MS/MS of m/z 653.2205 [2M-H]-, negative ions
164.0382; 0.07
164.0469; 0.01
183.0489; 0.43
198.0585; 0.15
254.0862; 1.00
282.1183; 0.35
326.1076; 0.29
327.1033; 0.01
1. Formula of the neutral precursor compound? C15H21NO5S
2. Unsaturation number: 6
3. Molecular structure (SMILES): CC(C)c1ccc(C(=O)O)cc1S(=O)(=O)N1CCC(O)C1C
4. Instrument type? Bruker timsTOF Pro 2
5. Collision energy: 60 eV
6. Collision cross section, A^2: 251.7
